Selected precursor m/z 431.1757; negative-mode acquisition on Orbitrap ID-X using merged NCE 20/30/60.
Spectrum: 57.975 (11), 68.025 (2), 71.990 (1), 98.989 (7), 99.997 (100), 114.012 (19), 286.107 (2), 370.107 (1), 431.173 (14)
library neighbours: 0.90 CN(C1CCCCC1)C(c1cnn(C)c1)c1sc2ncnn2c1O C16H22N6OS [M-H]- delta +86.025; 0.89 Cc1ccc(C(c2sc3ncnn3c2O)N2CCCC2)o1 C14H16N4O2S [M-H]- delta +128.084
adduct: [M-H]-
candidate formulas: C21H28N4O4S (-0.3 ppm), C11H26F2N10O4S (+0.6 ppm), C19H30FN2O6P (+1.0 ppm), C22H24N8S (-3.4 ppm); 83 CHNOPSFCl formulas within 5 ppm
formula: C21H28N4O4S
precursor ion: C21H27N4O4S-
smiles: COc1ccc(C(c2sc3ncnn3c2O)N(C)C2CCCCC2)c(OC)c1OC
